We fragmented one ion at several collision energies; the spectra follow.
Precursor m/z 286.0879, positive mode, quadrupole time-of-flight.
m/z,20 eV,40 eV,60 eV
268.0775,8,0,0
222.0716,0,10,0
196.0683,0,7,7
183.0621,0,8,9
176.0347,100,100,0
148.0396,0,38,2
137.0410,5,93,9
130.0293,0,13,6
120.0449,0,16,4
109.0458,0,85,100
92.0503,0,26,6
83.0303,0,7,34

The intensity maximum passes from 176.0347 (C9H6NO3+) at low energy to 109.0458 (C7H6F+) at high energy.
adduct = [M+H-CH3OH]+
fragments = 222.0716 C15H9FN+, 176.0347 C9H6NO3+, 148.0396 C8H6NO2+, 137.0410 C8H6FO+, 130.0293 C8H4NO+, 120.0449 C7H6NO+, 109.0458 C7H6F+
formula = C17H16FNO4
smiles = COCc1cc(NC(=O)c2cc(F)ccc2C)cc(C(=O)O)c1
